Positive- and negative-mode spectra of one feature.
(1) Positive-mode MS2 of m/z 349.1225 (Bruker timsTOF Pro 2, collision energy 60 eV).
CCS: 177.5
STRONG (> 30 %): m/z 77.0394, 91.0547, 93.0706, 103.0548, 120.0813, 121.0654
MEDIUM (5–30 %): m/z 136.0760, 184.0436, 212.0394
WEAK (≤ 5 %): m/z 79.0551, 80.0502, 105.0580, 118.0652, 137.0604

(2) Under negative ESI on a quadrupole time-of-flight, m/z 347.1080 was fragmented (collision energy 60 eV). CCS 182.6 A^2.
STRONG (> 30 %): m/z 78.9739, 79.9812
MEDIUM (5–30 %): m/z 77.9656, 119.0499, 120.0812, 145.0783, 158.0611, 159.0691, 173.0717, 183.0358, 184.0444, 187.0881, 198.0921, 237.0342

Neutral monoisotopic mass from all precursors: 348.1152 from 349.1225 as [M+H]+, 348.1153 from 347.1080 as [M-H]-.
1. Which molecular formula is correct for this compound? C17H20N2O4S
2. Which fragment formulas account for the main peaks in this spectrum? from the [M+H]+ precursor, 120.0813 C8H10N+; 103.0548 C8H7+; 93.0706 C7H9+; 91.0547 C7H7+; 77.0394 C6H5+
3. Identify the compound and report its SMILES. Cc1cc(S(N)(=O)=O)cc(C(=O)N2CCCC2c2ccco2)c1C
